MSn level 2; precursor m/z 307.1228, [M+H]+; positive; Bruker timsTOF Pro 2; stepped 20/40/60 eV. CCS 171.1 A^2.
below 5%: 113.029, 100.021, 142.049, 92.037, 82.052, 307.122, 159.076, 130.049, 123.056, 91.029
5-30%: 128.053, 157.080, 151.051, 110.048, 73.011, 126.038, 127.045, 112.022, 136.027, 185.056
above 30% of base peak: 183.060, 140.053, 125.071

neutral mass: 306.1150
precursor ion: C14H19N4O2S+
formula: C14H18N4O2S
smiles: COc1ncccc1NC(=O)NCC(C)c1ncc(C)s1
